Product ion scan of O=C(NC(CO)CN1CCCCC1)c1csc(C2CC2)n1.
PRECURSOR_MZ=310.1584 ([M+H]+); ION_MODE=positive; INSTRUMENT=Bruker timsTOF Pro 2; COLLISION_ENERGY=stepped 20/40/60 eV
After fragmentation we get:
over 30%	151.033, 152.017, 225.070, 310.159
5 to 30%	98.097, 123.002, 124.022, 153.025, 227.068
up to 5%	68.050, 83.990, 97.011, 124.112, 142.123
Collision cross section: 176.6
